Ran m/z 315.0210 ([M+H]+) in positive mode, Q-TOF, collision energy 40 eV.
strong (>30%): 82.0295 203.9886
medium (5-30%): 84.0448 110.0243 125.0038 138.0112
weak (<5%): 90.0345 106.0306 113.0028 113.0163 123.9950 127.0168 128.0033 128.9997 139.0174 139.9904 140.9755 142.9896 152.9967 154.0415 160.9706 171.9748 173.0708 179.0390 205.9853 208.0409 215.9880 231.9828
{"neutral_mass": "314.0128", "formula": "C12H11ClN2O4S", "fragments": "203.9886 C7H7ClNO2S+; 171.9748 C7H5ClOS+; 138.0112 C7H5ClN+; 123.9950 C6H3ClN+; 110.0243 C5H4NO2+; 84.0448 C4H6NO+; 82.0295 C4H4NO+", "groups": "amide; sulfone; benzene ring; aryl chloride", "name": "N-(4-chloro-3-methanesulfonylphenyl)-3-methyl-1,2-oxazole-5-carboxamide", "smiles": "Cc1cc(C(=O)Nc2ccc(Cl)c(S(C)(=O)=O)c2)on1"}
